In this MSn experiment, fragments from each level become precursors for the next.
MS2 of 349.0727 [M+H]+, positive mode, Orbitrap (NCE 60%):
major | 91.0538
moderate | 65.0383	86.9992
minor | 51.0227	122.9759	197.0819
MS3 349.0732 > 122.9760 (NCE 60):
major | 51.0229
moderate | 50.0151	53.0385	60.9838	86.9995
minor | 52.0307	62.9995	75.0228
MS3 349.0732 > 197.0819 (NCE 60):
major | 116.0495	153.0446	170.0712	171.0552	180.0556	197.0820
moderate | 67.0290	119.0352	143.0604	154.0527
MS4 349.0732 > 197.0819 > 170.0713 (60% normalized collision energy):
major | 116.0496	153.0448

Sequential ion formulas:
C15H15Cl2N6+ -(C11H10N6)-> C4H5Cl2+
Question: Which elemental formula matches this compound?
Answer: C15H14Cl2N6
Question: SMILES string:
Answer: c1cccc(Cn2nnc3c(NCC4CC4(Cl)Cl)ncnc32)c1
